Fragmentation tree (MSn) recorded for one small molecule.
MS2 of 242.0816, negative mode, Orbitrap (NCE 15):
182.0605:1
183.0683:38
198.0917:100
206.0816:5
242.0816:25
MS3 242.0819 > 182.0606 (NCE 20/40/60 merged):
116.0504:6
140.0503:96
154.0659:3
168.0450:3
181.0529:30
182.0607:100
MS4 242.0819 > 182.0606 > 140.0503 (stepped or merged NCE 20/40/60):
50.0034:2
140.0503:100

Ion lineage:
C14H12NO3- -(C2H4O2)-> C12H8NO- -(C2H2O)-> C10H6N-
State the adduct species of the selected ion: [M-H]-. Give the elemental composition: C14H13NO3. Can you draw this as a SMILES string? Cc1cc(=O)n(-c2ccccc2)c(C)c1C(=O)O.
